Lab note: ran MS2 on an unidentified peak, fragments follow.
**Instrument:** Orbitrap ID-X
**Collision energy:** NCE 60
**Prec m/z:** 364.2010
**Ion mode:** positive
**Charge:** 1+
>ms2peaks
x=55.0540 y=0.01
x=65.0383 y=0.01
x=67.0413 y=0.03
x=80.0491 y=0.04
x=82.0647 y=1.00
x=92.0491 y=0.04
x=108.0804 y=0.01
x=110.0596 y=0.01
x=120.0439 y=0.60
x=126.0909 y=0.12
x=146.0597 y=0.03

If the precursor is [M+H]+, then M = 364.2010 - 1.0073 = 363.1937 Da.
20 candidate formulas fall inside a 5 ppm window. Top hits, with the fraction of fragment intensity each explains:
C17H25F4N3O +1.0 ppm, 98%
C15H22FN9O +1.6 ppm, 100%
C22H25N3O2 -2.6 ppm, 100%
C13H27FN7O2P -2.9 ppm, 100%
Parsimony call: C22H25N3O2 (-2.6 ppm, RDBE 12) beats C15H22FN9O, which covers the fragments equally but needs more heteroatom kinds.
Product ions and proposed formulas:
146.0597 C9H8NO+, loss of C13H18N2O
126.0909 C7H12NO+, loss of C15H14N2O
120.0439 C7H6NO+, loss of C15H20N2O
92.0491 C6H6N+, loss of C16H20N2O2
82.0647 C5H8N+, loss of C17H18N2O2
80.0491 C5H6N+, loss of C17H20N2O2
The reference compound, N1CCC(CCC(=O)Nc2ccc(C(=O)N3CCc4ccccc43)cc2)C1, has the formula C22H25N3O2.
Stereo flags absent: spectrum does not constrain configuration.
